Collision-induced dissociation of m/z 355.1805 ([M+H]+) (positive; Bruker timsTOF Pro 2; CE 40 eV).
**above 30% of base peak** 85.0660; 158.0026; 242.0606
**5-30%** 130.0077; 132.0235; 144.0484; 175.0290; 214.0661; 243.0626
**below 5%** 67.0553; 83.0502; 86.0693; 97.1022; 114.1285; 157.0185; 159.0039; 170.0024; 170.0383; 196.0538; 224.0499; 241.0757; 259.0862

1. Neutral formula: C16H26N4O3S
2. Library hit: N-cycloheptyl-2-({5-oxo-4-[(oxolan-2-yl)methyl]-4,5-dihydro-1H-1,2,4-triazol-3-yl}sulfanyl)acetamide
3. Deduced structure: C1COC(Cn2c(SCC(=O)NC3CCCCCC3)n[nH]c2=O)C1
